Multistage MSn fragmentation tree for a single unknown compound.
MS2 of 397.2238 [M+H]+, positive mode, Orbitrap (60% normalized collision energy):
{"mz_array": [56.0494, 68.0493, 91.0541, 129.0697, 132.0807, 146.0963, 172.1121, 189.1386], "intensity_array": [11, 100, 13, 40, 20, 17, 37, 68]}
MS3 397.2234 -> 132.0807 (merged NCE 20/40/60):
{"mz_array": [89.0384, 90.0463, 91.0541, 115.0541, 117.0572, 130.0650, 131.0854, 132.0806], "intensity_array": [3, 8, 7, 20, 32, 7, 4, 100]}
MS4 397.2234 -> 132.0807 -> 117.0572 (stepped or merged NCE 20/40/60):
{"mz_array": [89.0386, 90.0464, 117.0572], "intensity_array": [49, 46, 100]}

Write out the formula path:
C22H29N4O3+ -(C13H19N3O3)-> C9H10N+ -(CH3)-> C8H7N+
- Elemental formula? C22H28N4O3
- Give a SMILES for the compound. C1CN(C(=O)C(C)N2CC(N)C(c3ccccc3)C2)CCN1C(=O)c1ccco1
